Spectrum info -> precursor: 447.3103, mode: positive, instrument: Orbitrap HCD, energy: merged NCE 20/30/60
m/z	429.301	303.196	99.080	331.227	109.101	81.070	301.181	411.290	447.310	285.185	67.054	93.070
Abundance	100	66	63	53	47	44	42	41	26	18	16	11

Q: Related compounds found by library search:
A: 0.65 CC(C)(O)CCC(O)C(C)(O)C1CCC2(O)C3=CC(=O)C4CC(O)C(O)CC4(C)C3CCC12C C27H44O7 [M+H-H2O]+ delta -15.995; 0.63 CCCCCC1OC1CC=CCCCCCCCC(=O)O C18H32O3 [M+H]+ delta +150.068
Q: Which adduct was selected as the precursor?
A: [M+H-H2O]+
Q: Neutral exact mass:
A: 464.3138
Q: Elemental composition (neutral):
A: C27H44O6
Q: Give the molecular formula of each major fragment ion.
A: 429.301 C27H41O4+, 411.290 C27H39O3+, 331.227 C21H31O3+, 303.196 C19H27O3+, 301.181 C19H25O3+, 109.101 C8H13+, 99.080 C6H11O+, 81.070 C6H9+
Q: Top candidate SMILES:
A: C1CC2C(=CC(=O)C3CC(O)C(O)CC32C)C2(O)CCC(C(C)C(O)CCC(C)(C)O)C12C
Q: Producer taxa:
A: Polypodium vulgare, Polypodium virginianum, Rhaponticum carthamoides, Spinacia oleracea, among others
